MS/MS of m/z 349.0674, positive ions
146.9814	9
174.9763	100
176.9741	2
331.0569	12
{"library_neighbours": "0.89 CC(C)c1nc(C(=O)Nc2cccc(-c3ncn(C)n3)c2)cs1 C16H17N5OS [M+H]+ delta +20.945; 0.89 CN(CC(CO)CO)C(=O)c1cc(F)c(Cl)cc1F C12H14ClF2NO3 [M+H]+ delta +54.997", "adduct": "[M+H]+", "candidate_formulas": "C16H11ClF2N4O (+3.4 ppm), C11H16F3O7P (+4.5 ppm), C10H21ClN2O5S2 (+6.0 ppm), C11H13F5N2O3S (+9.8 ppm); 126 CHNOPSFCl formulas within 10 ppm", "formula": "C16H11ClF2N4O", "fragments": "331.0569 C16H10ClF2N4+; 174.9763 C7H2ClF2O+; 146.9814 C6H2ClF2+", "smiles": "Cc1n[nH]c(-c2ccccc2NC(=O)c2cc(F)c(F)cc2Cl)n1", "instrument": "Bruker timsTOF Pro 2", "collision_energy": "40 eV"}
